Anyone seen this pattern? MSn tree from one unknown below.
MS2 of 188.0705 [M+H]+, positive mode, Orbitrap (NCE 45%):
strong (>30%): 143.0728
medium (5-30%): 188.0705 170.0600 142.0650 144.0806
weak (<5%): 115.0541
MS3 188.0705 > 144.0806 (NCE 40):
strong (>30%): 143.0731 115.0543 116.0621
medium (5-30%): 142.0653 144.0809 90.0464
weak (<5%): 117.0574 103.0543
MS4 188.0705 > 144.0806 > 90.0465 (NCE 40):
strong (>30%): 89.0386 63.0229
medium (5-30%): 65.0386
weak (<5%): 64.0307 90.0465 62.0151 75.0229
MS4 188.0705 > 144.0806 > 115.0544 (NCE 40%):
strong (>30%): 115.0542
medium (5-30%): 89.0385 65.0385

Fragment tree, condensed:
C11H10NO2+ -(CO2)-> C10H10N+ -(CH3N)-> C9H7+
1. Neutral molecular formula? C11H9NO2
2. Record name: 2-(isoquinolin-4-yl)acetic acid
3. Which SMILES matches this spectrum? O=C(O)Cc1cncc2ccccc12
